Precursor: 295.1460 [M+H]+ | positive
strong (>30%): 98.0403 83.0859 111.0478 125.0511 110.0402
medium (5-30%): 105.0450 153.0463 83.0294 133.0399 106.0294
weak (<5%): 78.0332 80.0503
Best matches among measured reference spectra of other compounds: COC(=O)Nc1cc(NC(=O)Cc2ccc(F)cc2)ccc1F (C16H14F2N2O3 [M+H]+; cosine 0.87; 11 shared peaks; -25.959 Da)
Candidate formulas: C8H19FN8OS (+0.2 ppm), C15H19FN2O3 (+2.6 ppm), C12H24Cl2N4 (+3.1 ppm), C15H19F5 (-6.7 ppm), C15H22ClF3 (+8.5 ppm); 26 CHNOPSFCl formulas within 10 ppm
Formula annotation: C15H19FN2O3
Annotate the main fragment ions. 125.0511 C6H6FN2+; 111.0478 C6H6FN+; 83.0859 C6H11+
Number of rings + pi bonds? 7
Q: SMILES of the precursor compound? O=C(Nc1ccc(F)c(NC(=O)OC)c1)C1CCCCC1
Proper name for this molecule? methyl N-(5-cyclohexaneamido-2-fluorophenyl)carbamate
Instrument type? Bruker timsTOF Pro 2
Which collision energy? 60 eV
CCS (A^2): 170.9
